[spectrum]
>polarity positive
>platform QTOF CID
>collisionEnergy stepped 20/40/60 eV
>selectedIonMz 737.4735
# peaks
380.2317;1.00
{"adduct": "[2M+Na]+", "formula": "C21H31N3O2", "precursor_ion": "C42H62N6NaO4+", "fragments": "380.2317 C21H31N3NaO2+"}
